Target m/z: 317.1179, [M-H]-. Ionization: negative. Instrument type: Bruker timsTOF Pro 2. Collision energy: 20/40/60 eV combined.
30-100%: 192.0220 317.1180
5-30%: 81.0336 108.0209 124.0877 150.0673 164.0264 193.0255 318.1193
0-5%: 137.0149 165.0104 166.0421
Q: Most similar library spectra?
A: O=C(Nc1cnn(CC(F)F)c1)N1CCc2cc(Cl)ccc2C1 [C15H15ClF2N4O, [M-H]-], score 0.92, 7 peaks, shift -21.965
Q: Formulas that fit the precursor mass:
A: C16H19ClN4O (+1.4 ppm), C16H27ClS2 (+2.8 ppm), C13H19FN2O6 (+7.7 ppm), C11H21F3N2O3S (+8.4 ppm); 58 CHNOPSFCl formulas within 10 ppm
Q: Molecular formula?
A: C16H19ClN4O
Q: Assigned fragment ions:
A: 192.0220 C10H7ClNO-, 164.0264 C9H7ClN-, 150.0673 C7H8N3O-, 124.0877 C6H10N3-, 108.0209 C4H2N3O-
Q: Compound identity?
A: 7-chloro-N-[1-(propan-2-yl)-1H-pyrazol-4-yl]-1,2,3,4-tetrahydroisoquinoline-2-carboxamide
Q: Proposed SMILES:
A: CC(C)n1cc(NC(=O)N2CCc3ccc(Cl)cc3C2)cn1
